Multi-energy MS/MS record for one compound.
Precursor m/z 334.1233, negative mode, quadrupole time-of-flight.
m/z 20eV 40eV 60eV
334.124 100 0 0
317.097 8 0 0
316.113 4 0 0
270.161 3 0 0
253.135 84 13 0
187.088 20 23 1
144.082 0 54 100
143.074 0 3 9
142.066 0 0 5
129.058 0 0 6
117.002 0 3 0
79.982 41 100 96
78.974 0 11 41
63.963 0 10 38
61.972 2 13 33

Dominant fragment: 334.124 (C16H20N3O3S-) at low energy, 144.082 (C10H10N-) at high energy.
{"adduct": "[M-H]-", "fragments": "253.135 C16H17N2O-, 187.088 C11H11N2O-, 144.082 C10H10N-, 79.982 H2NO2S-, 78.974 HNO2S-, 63.963 O2S-, 61.972 NOS-", "formula": "C16H21N3O3S", "smiles": "Cc1ccc2[nH]c(C(=O)N3CCCC3CS(N)(=O)=O)cc2c1C"}
